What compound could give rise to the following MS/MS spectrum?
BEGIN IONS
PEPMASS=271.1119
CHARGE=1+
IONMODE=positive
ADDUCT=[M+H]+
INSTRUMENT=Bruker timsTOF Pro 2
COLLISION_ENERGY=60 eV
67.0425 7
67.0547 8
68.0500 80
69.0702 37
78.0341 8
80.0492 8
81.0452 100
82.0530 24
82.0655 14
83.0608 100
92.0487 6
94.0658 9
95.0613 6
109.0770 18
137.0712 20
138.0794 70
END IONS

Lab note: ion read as [M+H]+, so M = 271.1119 - 1.0073 = 270.1046 Da.
Formula: C12H18N2O3S, +3.0 ppm, RDBE 5 (one of 28 candidates at 10 ppm).
Main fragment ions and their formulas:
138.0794 C7H10N2O+, loss of C5H9O2S
83.0608 C4H7N2+, loss of C8H12O3S
82.0530 C4H6N2+, loss of C8H13O3S
81.0452 C4H5N2+, loss of C8H14O3S
69.0702 C5H9+, loss of C7H10N2O3S
Conclusion: 5-[1-(cyclopentanesulfonyl)ethyl]-3-cyclopropyl-1,2,4-oxadiazole, C12H18N2O3S, S(=O)(=O)(C1CCCC1)C(C)c1nc(C2CC2)no1.
